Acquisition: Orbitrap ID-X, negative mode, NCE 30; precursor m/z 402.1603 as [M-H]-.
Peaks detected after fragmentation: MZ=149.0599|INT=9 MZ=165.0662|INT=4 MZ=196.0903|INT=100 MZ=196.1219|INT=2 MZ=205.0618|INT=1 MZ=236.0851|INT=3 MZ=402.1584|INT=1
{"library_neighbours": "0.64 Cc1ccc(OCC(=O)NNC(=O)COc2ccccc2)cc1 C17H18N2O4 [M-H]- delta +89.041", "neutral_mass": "403.1678", "formula": "C19H25N5O3S", "smiles": "n1nc(SCC(=O)NNC(=O)c2ccc(OC)cc2)n(C)c1C1CCCCC1", "name": "2-[(5-cyclohexyl-4-methyl-4H-1,2,4-triazol-3-yl)sulfanyl]-N'-(4-methoxybenzoyl)acetohydrazide"}
